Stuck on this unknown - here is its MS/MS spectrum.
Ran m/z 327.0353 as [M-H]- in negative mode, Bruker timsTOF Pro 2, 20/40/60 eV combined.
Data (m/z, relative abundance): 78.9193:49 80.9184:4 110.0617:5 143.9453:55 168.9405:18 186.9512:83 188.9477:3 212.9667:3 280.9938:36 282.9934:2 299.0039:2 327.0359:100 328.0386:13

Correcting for [M-H]-, the parent compound comes out at 327.0353 + 1.0073 = 328.0426 Da.
Elemental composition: C13H17BrN2O3, +1.0 ppm, RDBE 6.
Fragments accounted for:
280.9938 C11H10BrN2O2-, loss of ethanol (C2H6O)
186.9512 C5H4BrN2O-, loss of C8H12O2
168.9405 C5H2BrN2-, loss of C8H14O3
143.9453 C4H3BrN-, loss of C9H13NO3
110.0617 C6H8NO-, loss of C7H8BrNO2
78.9193 Br-, loss of C13H16N2O3; bromide
Fragmentation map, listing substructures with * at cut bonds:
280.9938 *C(=O)C1CCCN(C(=O)c2cc(Br)c[nH]2)C1
186.9512 *N(*)C(=O)c1cc(Br)c[nH]1
143.9453 *c1cc(Br)c[nH]1
Solution: ethyl 1-(4-bromo-1H-pyrrole-2-carbonyl)piperidine-3-carboxylate (C13H17BrN2O3), SMILES CCOC(=O)C1CCCN(C(=O)c2cc(Br)c[nH]2)C1.
